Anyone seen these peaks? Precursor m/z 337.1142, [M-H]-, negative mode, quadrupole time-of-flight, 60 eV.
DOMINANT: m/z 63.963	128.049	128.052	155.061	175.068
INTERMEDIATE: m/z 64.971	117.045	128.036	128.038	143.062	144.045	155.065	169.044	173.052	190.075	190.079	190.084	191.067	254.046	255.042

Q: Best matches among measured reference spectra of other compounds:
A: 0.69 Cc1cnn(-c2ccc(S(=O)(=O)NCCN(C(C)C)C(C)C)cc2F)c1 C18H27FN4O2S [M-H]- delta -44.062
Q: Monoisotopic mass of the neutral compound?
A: 338.1213
Q: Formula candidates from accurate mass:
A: C15H19FN4O2S (+0.6 ppm), C9H22Cl2F2N6O (+4.3 ppm), C20H19ClN2O (+8.5 ppm), C15H24F2O2S2 (+8.6 ppm); 69 CHNOPSFCl formulas within 10 ppm
Q: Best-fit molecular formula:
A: C15H19FN4O2S
Q: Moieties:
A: secondary amine, sulfonamide, benzene ring, piperidine, pyrazole, aryl fluoride
Q: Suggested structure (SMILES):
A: n1(-c2ccc(S(=O)(=O)NC3CCCNC3)cc2F)cc(C)cn1
